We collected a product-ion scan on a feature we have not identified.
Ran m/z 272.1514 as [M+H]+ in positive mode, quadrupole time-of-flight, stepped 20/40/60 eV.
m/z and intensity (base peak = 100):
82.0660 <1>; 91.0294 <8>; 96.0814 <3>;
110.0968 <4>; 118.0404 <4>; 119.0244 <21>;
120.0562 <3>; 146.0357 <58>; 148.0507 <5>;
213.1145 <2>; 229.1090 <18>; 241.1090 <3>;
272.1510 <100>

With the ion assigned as [M+H]+, the free molecule has mass 272.1514 - 1.0073 = 271.1441.
Formula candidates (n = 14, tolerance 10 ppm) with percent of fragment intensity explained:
C11H18FN5O2 -1.2 ppm, 31%
C6H19ClFN9 +1.9 ppm, 36%
C14H17N5O +3.0 ppm, 99%
C14H25NS2 +4.7 ppm, 21%
Assigning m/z 110.0968 as C7H12N+ works for C14H17N5O; the same peak has no subformula in C6H19ClFN9.
Fragments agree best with C14H17N5O, which has 9 rings plus double bonds and a +3.0 ppm error.
Assign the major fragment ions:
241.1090 C13H13N4O+, loss of methylamine (CH5N)
229.1090 C12H13N4O+, loss of C2H5N
148.0507 C7H6N3O+, loss of C7H12N2
146.0357 C7H4N3O+, loss of C7H14N2
118.0404 C6H4N3+, loss of C8H14N2O
110.0968 C7H12N+, loss of C7H6N4O
Suggested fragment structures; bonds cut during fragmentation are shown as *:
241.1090 *CC1(C*)CCN(C(=O)c2ccc3nncn3c2)C1
148.0507 *C(=O)c1ccc2nncn2c1
146.0357 *C(=O)c1ccc2nncn2c1
118.0404 *c1ccc2nncn2c1
Record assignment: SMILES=CN1CC2(CCN(C(=O)c3ccc4nncn4c3)C2)C1; formula=C14H17N5O
